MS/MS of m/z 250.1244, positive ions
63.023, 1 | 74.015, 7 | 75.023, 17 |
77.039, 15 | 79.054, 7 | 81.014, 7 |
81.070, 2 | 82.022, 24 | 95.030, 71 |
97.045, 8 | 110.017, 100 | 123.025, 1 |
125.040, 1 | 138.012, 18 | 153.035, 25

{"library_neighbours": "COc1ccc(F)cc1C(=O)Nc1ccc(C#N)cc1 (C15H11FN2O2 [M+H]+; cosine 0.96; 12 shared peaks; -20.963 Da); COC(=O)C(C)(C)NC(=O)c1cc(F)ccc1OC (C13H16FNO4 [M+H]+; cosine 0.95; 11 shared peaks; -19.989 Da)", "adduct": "[M+H-CH3OH]+", "neutral_mass": "281.1427", "formula": "C15H20FNO3", "precursor_ion": "C14H17FNO2+", "diagnostic_ions": "77.039 = phenyl", "smiles": "COCC1(CCNC(=O)c2cc(F)ccc2OC)CC1", "instrument": "Bruker timsTOF Pro 2", "collision_energy": "60 eV", "ccs": "154.5"}
